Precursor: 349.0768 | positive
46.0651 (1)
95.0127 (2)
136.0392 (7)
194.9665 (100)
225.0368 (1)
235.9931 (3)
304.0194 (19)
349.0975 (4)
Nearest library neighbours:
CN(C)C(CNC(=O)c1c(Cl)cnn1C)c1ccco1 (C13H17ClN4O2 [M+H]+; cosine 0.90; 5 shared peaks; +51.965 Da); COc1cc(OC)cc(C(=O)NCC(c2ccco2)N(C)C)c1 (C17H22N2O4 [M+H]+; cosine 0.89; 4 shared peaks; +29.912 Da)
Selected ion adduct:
[M+H]+
Formulas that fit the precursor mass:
C16H17N2O3PS (-0.7 ppm), C9H12F4N4O6 (+0.7 ppm), C17H17ClN2O2S (-1.2 ppm), C11H16ClF3N2O5 (-1.3 ppm), C9H19Cl2FN6OS (-2.0 ppm); 55 CHNOPSFCl formulas within 5 ppm
Determine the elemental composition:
C17H17ClN2O2S
Main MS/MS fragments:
304.0194 C15H11ClNO2S+; 194.9665 C9H4ClOS+; 136.0392 C7H6NO2+
Neutral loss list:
C2H7N (dimethylamine or ethylamine) to 304.0194
Canonical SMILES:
CN(C)C(CNC(=O)c1sc2ccccc2c1Cl)c1ccco1
Name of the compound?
3-chloro-N-[2-(dimethylamino)-2-(2-furyl)ethyl]-1-benzothiophene-2-carboxamide
Instrument:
Orbitrap ID-X
Which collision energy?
30% (normalized)
